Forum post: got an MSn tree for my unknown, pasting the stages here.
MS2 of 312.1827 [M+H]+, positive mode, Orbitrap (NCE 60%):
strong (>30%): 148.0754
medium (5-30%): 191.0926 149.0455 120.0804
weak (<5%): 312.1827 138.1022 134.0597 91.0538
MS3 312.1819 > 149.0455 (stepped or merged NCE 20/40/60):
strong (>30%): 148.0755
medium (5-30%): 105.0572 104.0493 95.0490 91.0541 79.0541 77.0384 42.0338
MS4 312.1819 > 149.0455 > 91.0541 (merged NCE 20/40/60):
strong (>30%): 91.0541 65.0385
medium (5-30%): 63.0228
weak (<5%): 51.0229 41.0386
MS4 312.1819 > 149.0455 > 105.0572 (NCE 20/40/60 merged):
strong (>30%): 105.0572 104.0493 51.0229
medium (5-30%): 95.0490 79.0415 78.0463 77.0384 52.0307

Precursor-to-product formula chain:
C17H22N5O+ -(C11H17N)-> C6H5N4O+
Which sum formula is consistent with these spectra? C17H21N5O
Translate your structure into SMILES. c1cc(C(=O)Nc2cnc(N3CCCC3)nc2)ccc1N(C)C
Proper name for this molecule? 4-(DIMETHYLAMINO)-N-[2-(PYRROLIDIN-1-YL)PYRIMIDIN-5-YL]BENZAMIDE
